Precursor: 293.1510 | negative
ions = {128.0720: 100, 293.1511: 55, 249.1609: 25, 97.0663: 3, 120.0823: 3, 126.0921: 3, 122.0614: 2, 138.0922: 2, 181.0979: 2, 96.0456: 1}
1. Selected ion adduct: [M-H]-
2. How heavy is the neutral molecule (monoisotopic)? 294.1580
3. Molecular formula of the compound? C15H22N2O4
4. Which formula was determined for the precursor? C15H21N2O4-
5. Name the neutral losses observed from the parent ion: CO2 (carbon dioxide) to 249.1609
6. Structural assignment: Cc1noc(C)c1C(C)CC(=O)N1CCCC(C(=O)O)C1
7. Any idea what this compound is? 1-[3-(3,5-dimethyl-1,2-oxazol-4-yl)butanoyl]piperidine-3-carboxylic acid
8. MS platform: Bruker timsTOF Pro 2
9. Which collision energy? 20/40/60 eV combined
10. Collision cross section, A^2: 170.0
